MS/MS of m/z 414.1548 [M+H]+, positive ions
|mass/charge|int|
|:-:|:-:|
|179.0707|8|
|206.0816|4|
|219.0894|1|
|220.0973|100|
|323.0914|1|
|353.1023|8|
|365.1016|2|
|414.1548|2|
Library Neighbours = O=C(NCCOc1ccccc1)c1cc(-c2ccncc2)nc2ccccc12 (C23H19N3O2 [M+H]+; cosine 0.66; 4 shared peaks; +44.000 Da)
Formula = C22H23NO7
Class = Phthalide isoquinolines
Smiles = COc1ccc2c(c1OC)C(=O)OC2C1c2c(cc3c(c2OC)OCO3)CCN1C
Name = noscapine
Main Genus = Papaver
Instrument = Orbitrap ID-X
Collision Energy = 30% (normalized)
